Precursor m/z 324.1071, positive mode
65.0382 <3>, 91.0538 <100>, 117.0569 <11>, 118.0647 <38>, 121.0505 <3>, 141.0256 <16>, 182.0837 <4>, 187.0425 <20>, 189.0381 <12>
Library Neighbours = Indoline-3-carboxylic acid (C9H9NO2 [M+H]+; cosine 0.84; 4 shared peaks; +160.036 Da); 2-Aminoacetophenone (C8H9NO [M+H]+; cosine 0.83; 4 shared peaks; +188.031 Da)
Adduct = [M+H]+
Neutral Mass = 323.0994
Formula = C14H12F3N5O
Rdbe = 10
Smiles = OC(CNc1ccc2nnc(C(F)(F)F)n2n1)c1ccccc1
Instrument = Orbitrap ID-X
Collision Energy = NCE 60%
